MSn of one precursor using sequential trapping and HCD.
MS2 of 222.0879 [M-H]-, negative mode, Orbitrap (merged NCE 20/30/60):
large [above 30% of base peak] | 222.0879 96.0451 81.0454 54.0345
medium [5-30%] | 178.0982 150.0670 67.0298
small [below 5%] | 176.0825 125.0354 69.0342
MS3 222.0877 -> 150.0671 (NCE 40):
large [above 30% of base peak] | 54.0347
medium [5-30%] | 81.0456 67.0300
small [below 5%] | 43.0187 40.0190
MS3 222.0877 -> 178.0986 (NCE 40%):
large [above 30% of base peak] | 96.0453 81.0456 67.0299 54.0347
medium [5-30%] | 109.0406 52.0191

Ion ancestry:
C10H12N3O3- -(C3H4O2)-> C7H8N3O-
C10H12N3O3- -(CO2)-> C9H12N3O-
{"formula": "C10H13N3O3", "smiles": "Cn1nccc1C(=O)N1CCCC1C(=O)O"}
